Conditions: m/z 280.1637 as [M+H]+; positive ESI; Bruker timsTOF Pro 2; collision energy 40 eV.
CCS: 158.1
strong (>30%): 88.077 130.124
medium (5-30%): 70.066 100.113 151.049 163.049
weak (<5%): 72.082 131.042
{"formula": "C12H20F3N3O", "smiles": "FC(F)(F)Cn1ccnc1CN(CC(C)O)C(C)C"}
